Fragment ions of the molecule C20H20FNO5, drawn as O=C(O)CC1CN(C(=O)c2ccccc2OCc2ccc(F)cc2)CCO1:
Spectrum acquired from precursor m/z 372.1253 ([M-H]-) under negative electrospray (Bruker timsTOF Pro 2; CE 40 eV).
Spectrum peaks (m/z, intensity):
95.029[531]
103.018[47]
105.033[163]
123.025[418]
157.054[67]
158.061[35]
171.061[64]
198.049[84]
227.051[999]
245.064[35]
